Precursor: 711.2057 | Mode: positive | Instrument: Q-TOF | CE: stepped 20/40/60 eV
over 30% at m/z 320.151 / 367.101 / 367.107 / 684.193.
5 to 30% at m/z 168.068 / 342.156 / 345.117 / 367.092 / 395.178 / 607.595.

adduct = [2M+Na]+
formula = C14H15F3N4O3
precursor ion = C28H30F6N8NaO6+
